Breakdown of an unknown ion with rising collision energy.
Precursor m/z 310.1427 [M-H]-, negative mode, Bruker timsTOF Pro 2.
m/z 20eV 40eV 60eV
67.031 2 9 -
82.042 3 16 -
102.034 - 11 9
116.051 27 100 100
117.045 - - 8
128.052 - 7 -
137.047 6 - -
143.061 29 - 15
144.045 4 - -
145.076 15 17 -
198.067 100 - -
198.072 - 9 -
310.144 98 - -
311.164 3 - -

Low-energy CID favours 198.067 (C11H8N3O-), whereas high-energy CID favours 116.051 (C8H6N-).
Chemical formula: C15H17N7O
Proposed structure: Cn1ncnc1CNC(=O)NCc1ccccc1-n1cccn1
Which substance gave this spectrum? 3-[(1-methyl-1H-1,2,4-triazol-5-yl)methyl]-1-{[2-(1H-pyrazol-1-yl)phenyl]methyl}urea
